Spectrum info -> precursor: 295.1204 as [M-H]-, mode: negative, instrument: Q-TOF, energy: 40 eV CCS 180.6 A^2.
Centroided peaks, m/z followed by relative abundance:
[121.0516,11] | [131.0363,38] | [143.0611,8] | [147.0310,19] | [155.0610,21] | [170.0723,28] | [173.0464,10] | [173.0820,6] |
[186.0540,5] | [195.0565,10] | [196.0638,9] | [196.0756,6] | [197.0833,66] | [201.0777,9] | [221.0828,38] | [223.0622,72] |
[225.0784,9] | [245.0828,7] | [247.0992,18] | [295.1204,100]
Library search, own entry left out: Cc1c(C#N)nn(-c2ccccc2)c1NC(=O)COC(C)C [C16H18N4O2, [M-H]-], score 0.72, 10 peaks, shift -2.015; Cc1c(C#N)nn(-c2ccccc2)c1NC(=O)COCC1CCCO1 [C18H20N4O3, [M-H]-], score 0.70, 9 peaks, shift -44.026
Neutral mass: 296.1273
Formula: C16H16N4O2
Major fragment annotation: 247.0992 C15H11N4-, 223.0622 C12H7N4O-, 221.0828 C13H9N4-, 197.0833 C11H9N4-, 170.0723 C10H8N3-, 155.0610 C10H7N2-, 147.0310 C6H3N4O-, 131.0363 C6H3N4-
Name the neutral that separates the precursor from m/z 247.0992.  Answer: CH4O2
Which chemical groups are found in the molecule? amide; nitrile; benzene ring; pyrazole
Connectivity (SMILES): n1(-c2ccccc2)nc(C#N)c(C)c1NC(=O)C1CCCO1
Identify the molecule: N-(3-cyano-4-methyl-1-phenyl-1H-pyrazol-5-yl)oxolane-2-carboxamide
